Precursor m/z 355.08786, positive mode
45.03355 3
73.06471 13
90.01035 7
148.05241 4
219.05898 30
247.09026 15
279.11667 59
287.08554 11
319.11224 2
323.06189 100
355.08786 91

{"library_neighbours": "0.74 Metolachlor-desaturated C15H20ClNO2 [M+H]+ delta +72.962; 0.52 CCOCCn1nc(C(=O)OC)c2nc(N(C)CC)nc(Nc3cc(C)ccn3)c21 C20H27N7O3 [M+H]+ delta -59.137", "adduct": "[M+H]+", "candidate_formulas": "C10H18ClF3N2O6 (+0.1 ppm), C16H19ClN2O3S (+0.3 ppm), C14H21ClFO5P (+1.9 ppm), C13H23Cl2F3OS (+2.0 ppm), C10H20F2O9S (+2.8 ppm); 67 CHNOPSFCl formulas within 5 ppm", "formula": "C16H19ClN2O3S", "fragments": "323.06189 C15H16ClN2O2S+, 279.11667 C14H19N2O2S+, 219.05898 C11H11N2OS+", "neutral_losses": "CH4O (methanol) to 323.06189", "class": "Phenol ethers / Anisoles", "smiles": "COCCCN(C(=O)CCl)c1nc(-c2ccc(OC)cc2)cs1", "instrument": "Orbitrap ID-X", "collision_energy": "NCE 20%"}
